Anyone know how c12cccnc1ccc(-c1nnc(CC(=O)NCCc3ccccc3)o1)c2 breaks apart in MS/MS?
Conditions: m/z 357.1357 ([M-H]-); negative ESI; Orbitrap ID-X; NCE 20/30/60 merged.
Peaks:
357.1349 999 C21H17N4O2-
210.0672 443 C12H8N3O-
140.0500 353
187.0876 249
41.9981 222 CNO-
168.0567 206 C10H6N3-
183.0562 195
275.1192 109
